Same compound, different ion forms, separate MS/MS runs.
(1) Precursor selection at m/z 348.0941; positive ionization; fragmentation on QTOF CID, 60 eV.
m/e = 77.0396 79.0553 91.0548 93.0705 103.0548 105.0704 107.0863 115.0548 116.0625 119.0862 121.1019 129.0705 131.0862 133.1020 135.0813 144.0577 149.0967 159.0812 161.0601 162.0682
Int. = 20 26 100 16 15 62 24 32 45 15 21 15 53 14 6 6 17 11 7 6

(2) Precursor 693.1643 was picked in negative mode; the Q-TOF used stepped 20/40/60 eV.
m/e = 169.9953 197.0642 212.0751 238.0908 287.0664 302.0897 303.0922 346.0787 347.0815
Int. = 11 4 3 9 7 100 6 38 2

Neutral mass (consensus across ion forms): 347.0868 from 348.0941 as [M+H]+; 347.0858 from 693.1643 as [2M-H]-
1. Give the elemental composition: C14H21NO5S2
2. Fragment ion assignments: from the [M+H]+ precursor, 131.0862 C10H11+; 121.1019 C9H13+; 116.0625 C9H8+; 115.0548 C9H7+; 91.0548 C7H7+
3. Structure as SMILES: Cc1cc(C)c(S(=O)(=O)NCCS(C)=O)c(C)c1CC(=O)O
4. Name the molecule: 2-{3-[(2-methanesulfinylethyl)sulfamoyl]-2,4,6-trimethylphenyl}acetic acid
